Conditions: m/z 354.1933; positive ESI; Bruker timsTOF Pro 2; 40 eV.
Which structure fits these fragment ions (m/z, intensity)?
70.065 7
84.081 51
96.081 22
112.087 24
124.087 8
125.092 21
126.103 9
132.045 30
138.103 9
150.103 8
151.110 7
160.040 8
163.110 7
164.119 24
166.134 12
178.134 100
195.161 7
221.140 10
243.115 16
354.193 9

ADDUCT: [M+H]+
FORMULA: C19H23N5O2
SMILES: CC(C)c1nc(C2CCCCN2C(=O)COc2ccccc2C#N)n[nH]1
NAME: 2-(2-oxo-2-{2-[5-(propan-2-yl)-1H-1,2,4-triazol-3-yl]piperidin-1-yl}ethoxy)benzonitrile
